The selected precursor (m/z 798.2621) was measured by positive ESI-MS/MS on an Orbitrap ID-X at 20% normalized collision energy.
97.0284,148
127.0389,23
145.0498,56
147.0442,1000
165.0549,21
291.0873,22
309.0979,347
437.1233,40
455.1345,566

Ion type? [M+NH4]+
Enter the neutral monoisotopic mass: 780.2265
Best-fit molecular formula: C39H40O17
Major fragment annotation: 455.1345 C24H23O9+, 309.0979 C15H17O7+, 147.0442 C9H7O2+, 145.0498 C6H9O4+, 97.0284 C5H5O2+
What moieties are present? ester; phenol; alcohol; glycoside; benzene ring
State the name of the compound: Myricadenin A
Elucidated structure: O=C(C=Cc1ccc(O)cc1)OCC1OC(OC2(CO)OC(CO)C(OC(=O)C=Cc3ccc(O)cc3)C2O)C(OC(=O)C=Cc2ccc(O)cc2)C(O)C1O
